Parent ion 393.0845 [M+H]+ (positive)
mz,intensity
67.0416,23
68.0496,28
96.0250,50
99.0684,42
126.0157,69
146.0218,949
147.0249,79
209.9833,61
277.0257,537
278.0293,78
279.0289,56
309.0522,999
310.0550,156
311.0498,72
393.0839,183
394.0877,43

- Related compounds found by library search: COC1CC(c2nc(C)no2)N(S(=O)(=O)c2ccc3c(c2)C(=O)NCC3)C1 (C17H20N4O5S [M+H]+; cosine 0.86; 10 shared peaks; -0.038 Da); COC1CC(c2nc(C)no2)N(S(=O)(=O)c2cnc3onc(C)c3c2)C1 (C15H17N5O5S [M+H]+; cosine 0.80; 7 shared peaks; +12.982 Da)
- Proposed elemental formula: C14H15F3N4O4S
- If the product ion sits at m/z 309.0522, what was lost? C3H4N2O
- Give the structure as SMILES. COC1CC(c2nc(C)no2)N(S(=O)(=O)c2ccc(C(F)(F)F)nc2)C1
- Instrument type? Bruker timsTOF Pro 2
- Collision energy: stepped 20/40/60 eV
- CCS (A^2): 180.5
